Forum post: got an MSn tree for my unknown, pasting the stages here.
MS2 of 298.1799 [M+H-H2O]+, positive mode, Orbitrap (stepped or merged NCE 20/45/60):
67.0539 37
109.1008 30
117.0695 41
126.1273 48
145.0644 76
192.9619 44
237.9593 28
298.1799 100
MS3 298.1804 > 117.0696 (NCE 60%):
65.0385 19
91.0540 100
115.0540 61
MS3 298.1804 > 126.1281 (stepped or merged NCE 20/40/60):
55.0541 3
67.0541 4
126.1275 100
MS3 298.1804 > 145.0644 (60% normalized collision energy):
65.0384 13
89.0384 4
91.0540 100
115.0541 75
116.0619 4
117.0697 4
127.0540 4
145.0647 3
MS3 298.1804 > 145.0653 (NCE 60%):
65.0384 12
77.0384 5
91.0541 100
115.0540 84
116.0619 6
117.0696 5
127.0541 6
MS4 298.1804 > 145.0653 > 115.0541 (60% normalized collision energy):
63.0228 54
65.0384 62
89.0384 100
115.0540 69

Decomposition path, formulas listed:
C19H24NO2+ -(C10H15NO2)-> C9H9+
C19H24NO2+ -(C11H8O2)-> C8H16N+
C19H24NO2+ -(C9H15NO)-> C10H9O+ -(CH2O)-> C9H7+
Question: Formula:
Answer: C19H25NO3
Question: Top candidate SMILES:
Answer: O=C(O)C(CC(=O)N1CC2CCCCC2C1)Cc1ccccc1
Question: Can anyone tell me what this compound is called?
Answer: Mitiglinide
